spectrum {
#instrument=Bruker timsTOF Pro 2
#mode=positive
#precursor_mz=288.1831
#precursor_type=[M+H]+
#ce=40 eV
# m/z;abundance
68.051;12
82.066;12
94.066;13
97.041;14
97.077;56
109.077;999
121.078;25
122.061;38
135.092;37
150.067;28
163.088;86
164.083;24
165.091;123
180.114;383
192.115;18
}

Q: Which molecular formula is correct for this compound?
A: C15H21N5O
Q: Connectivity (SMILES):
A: Cc1n[nH]c(C)c1CNC(=O)c1cnc(C(C)(C)C)nc1
Q: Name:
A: 2-tert-butyl-N-[(3,5-dimethyl-1H-pyrazol-4-yl)methyl]pyrimidine-5-carboxamide
